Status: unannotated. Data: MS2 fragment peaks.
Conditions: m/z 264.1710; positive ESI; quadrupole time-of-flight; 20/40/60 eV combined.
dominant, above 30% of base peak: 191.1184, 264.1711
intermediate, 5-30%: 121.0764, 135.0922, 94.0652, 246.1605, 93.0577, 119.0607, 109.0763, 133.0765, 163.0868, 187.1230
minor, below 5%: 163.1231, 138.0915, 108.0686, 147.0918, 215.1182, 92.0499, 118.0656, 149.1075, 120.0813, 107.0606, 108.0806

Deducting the [M+H]+ adduct from the precursor gives 264.1710 - 1.0073 = 263.1637 Da.
7 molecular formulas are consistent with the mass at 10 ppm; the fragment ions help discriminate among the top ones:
C14H21N3O2 +1.3 ppm, 99%
C9H22ClN7 +4.6 ppm, 49%
C7H18FN9O +7.2 ppm, 82%
The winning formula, C14H21N3O2, shows a +1.3 ppm deviation and RDBE 6.
MS2 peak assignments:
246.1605 C14H20N3O+, loss of water (H2O)
191.1184 C11H15N2O+, loss of C3H7NO
135.0922 C8H11N2+, loss of C6H11NO2
121.0764 C7H9N2+, loss of C7H13NO2
119.0607 C7H7N2+, loss of C7H15NO2
94.0652 C6H8N+, loss of C8H14N2O2
93.0577 C6H7N+, loss of C8H15N2O2
Fragmentation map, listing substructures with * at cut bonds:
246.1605 *C1(CC(=O)NC)CCCN(c2ccncc2C)C1
191.1184 *C1(O)CCCN(c2ccncc2C)C1
94.0652 *c1ccncc1C
93.0577 *c1ccncc1C
Candidate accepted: CNC(=O)CC1(O)CCCN(c2ccncc2C)C1, C14H21N3O2.
Closely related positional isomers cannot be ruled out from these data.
